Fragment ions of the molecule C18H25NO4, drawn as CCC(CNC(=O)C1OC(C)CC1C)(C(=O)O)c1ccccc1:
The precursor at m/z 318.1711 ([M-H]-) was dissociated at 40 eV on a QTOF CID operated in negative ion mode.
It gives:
72.0092=446 (C2H2NO2-) / 97.0660=141 (C6H9O-) / 124.0761=154 (C7H10NO-) / 142.0868=1000 (C7H12NO2-) / 255.1264=51 (C16H17NO2-)
CCS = 174.1
